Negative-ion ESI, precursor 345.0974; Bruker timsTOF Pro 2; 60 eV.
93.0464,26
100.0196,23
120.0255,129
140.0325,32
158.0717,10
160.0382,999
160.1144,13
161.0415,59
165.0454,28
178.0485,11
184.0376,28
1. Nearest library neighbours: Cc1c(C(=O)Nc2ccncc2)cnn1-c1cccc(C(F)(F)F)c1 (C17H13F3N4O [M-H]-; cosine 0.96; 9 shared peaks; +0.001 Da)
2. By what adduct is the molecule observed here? [M-H]-
3. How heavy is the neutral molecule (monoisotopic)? 346.1041
4. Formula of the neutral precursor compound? C17H13F3N4O
5. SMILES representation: Cc1c(C(=O)Nc2cccnc2)cnn1-c1cccc(C(F)(F)F)c1
